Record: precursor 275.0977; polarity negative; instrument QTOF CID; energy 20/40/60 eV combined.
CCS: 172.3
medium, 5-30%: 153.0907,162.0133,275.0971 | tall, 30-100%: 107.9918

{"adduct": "[M-H]-", "neutral_mass": "276.1045", "precursor_ion": "C13H15N4OS-", "fragments": "162.0133 C7H4N3S-; 153.0907 C7H11N3O-; 107.9918 C5H2NS-", "formula": "C13H16N4OS", "rdbe": "8", "groups": "nitrile; thiophene", "smiles": "CC(C)(C)Cc1nnc(NCc2cc(C#N)cs2)o1", "name": "5-({[5-(2,2-dimethylpropyl)-1,3,4-oxadiazol-2-yl]amino}methyl)thiophene-3-carbonitrile"}
